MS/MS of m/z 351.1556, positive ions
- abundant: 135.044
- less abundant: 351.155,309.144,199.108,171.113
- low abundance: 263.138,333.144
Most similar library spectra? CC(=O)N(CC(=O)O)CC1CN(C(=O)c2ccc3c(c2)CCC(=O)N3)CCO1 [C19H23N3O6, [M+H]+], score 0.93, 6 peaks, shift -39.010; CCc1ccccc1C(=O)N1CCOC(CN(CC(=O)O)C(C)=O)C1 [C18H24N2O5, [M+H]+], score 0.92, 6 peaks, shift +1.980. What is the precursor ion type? [M+H]+. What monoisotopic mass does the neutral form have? 350.1478. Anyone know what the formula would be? C17H22N2O6. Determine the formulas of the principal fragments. 309.144 C15H21N2O5+, 199.108 C9H15N2O3+, 135.044 C8H7O2+. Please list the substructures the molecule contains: carboxylic acid, amide, methoxy, benzene ring, morpholine. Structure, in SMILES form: COc1ccccc1C(=O)N1CCOC(CN(CC(=O)O)C(C)=O)C1. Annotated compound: 2-(N-{[4-(2-methoxybenzoyl)morpholin-2-yl]methyl}acetamido)acetic acid. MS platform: Bruker timsTOF Pro 2. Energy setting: 20 eV. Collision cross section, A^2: 177.9.
